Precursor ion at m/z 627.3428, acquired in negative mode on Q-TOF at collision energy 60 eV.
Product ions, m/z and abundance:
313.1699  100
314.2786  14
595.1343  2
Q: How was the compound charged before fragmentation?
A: [2M-H]-
Q: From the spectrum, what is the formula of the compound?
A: C17H22N4O2
